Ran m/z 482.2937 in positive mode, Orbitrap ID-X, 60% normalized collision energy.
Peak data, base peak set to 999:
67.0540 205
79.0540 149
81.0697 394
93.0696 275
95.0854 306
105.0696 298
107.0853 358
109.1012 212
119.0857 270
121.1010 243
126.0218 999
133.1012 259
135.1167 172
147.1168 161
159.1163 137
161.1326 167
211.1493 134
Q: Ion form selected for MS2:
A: [M+H-H2O]+
Q: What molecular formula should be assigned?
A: C26H45NO6S
Q: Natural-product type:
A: Terpenoids / Steroids / Cholane steroids
Q: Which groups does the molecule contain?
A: amide, alcohol, sulfonic acid, steroid-type tetracycle
Q: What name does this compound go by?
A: Taurodeoxycholic acid
Q: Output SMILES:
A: CC(CCC(=O)NCCS(=O)(=O)O)C1CCC2C3CCC4CC(O)CCC4(C)C3CC(O)C12C
Q: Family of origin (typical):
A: Hominidae
